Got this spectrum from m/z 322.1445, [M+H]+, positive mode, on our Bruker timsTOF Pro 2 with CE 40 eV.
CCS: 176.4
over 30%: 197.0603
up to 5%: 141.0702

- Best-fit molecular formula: C20H19NO3
- Please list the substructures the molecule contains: amide, alcohol, benzene ring, piperidine, alkyne
- What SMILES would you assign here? C#CC1(O)CCN(C(=O)c2ccccc2Oc2ccccc2)CC1
